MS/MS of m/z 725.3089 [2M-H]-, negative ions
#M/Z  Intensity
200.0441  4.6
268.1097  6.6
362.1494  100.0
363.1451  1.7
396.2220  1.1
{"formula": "C21H21N3O3", "groups": "amide; benzene ring; imidazole", "smiles": "O=C(c1ccc2c(c1)[nH]c(=O)n2C1CC1)N1CC(COc2ccccc2)C1", "instrument": "Bruker timsTOF Pro 2", "collision_energy": "20/40/60 eV combined", "ccs": "283.1"}
